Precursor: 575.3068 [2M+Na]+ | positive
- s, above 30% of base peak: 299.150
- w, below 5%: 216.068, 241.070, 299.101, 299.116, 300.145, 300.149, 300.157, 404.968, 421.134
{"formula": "C14H20N4O2", "groups": "amide; piperidine", "smiles": "O=C(C1CC2CC2C1)N1CCC(c2nc(=O)[nH][nH]2)CC1", "name": "5-{1-[(1R,3r,5S)-bicyclo[3.1.0]hexane-3-carbonyl]piperidin-4-yl}-2,3-dihydro-1H-1,2,4-triazol-3-one", "instrument": "Bruker timsTOF Pro 2", "collision_energy": "40 eV", "ccs": "225.3"}
